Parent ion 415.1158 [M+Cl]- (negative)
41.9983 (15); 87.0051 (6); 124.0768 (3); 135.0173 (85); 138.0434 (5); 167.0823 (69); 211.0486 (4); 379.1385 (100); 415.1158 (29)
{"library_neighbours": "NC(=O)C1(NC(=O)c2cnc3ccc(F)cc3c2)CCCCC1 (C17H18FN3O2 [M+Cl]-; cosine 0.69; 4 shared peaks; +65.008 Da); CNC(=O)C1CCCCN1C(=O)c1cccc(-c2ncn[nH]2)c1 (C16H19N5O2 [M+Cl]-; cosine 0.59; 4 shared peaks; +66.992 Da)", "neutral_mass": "380.1460", "formula": "C18H19F3N4O2", "fragments": "379.1385 C18H18F3N4O2-, 211.0486 C10H6F3N2-, 167.0823 C8H11N2O2-, 135.0173 C4H2F3N2-, 41.9983 CNO-", "diagnostic_ions": "41.9983 = cyanate", "rdbe": "10", "smiles": "CNC(=O)C1(NC(=O)c2cccc(-n3nccc3C(F)(F)F)c2)CCCC1", "instrument": "Orbitrap ID-X, MSn scans merged into one pseudo-MS2", "collision_energy": "stepped or merged NCE 15/20/40/60"}
